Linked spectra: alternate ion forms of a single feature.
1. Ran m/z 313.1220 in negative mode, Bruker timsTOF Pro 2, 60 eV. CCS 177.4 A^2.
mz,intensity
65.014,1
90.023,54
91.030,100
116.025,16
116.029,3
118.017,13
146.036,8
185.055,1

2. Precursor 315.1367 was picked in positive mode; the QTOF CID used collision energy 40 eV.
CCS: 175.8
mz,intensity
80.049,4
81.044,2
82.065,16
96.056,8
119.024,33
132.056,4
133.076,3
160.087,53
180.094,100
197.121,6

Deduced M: 314.1293 from 313.1220 as [M-H]-; 314.1294 from 315.1367 as [M+H]+.
FORMULA: C15H15FN6O
FRAGMENTS: from the [M+H]+ precursor, 180.094 C9H11FN3+; 160.087 C9H10N3+; 119.024 C6H3N2O+; 96.056 C4H6N3+; 82.065 C5H8N+
SMILES: N#Cc1cc(C(=O)NCC2CC(F)CN2c2cccnn2)c[nH]1
